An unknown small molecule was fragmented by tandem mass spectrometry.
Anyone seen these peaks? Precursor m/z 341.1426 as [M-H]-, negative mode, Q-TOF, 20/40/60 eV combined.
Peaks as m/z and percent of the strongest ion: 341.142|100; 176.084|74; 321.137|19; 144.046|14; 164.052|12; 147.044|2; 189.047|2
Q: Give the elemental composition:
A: C18H19FN4O2
Q: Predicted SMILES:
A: O=C1CCc2cc(C(=O)Nc3cc(C4CCCC4)[nH]n3)c(F)cc2N1
Q: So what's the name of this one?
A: N-(5-cyclopentyl-1H-pyrazol-3-yl)-7-fluoro-2-oxo-1,2,3,4-tetrahydroquinoline-6-carboxamide
